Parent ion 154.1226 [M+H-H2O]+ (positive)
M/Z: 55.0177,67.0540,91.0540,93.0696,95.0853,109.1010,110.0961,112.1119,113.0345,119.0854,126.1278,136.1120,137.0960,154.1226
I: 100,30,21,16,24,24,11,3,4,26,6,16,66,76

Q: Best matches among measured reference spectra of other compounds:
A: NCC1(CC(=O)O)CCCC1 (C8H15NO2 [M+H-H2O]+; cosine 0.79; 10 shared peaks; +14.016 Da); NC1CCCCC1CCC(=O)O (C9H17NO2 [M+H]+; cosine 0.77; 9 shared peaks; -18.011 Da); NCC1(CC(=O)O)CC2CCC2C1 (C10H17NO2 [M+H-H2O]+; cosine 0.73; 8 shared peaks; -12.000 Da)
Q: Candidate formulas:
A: C9H17NO2 (-0.2 ppm)
Q: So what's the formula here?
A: C9H17NO2
Q: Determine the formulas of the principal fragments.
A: 137.0960 C9H13O+; 119.0854 C9H11+; 109.1010 C8H13+; 67.0540 C5H7+; 55.0177 C3H3O+
Q: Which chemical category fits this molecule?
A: Organic acids and derivatives > Carboxylic acids and derivatives > Amino acids, peptides, and analogues
Q: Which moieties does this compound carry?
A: carboxylic acid, primary amine
Q: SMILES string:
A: NCC1(CC(=O)O)CCCCC1
Q: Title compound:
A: gabapentin
Q: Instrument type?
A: Orbitrap ID-X
Q: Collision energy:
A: NCE 30
